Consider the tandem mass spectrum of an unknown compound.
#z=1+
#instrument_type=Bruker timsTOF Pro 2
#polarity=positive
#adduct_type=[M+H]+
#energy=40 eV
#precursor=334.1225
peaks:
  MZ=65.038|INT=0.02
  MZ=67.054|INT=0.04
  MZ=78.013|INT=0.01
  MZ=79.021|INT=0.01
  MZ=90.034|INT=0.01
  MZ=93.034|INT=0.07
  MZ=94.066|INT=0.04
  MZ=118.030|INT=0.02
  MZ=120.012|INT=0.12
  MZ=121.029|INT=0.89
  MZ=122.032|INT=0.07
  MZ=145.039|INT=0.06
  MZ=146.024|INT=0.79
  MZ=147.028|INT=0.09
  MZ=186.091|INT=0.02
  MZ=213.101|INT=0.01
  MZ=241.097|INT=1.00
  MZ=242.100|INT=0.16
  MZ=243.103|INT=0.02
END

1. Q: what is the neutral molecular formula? C16H19N3O3S
2. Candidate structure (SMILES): CS(C)(=O)=NC(=O)c1ccc(NC(=O)C2(C#N)CCCC2)cc1
